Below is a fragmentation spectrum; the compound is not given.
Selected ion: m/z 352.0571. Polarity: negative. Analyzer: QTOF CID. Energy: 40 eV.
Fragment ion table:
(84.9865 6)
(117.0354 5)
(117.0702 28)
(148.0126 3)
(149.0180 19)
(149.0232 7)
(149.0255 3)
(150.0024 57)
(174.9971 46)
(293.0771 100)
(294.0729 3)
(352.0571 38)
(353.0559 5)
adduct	[M-H]-
neutral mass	353.0657
precursor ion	C18H14N3OS2-
fragments	150.0024 C7H4NOS-, 117.0702 C9H9-, 117.0354 C8H5O-, 84.9865 C2HN2S-
formula	C18H15N3OS2
rdbe	13
groups	amide, benzene ring
smiles	O=C(Nc1ccc(Sc2nncs2)cc1)C1(c2ccccc2)CC1
